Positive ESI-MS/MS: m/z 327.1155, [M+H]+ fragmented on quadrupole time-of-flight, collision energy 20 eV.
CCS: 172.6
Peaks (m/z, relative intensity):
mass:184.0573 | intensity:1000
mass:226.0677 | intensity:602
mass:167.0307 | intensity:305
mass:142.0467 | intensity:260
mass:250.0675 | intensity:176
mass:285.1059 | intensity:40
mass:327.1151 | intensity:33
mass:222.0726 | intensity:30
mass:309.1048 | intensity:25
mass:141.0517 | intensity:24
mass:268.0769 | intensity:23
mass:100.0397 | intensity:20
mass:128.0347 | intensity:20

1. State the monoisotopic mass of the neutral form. 326.1078
2. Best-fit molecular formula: C15H16F2N2O4
3. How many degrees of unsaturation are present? 8
4. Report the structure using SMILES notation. c1(F)cccc(F)c1C(CC(=O)NC1(C(=O)O)CC1)NC(C)=O
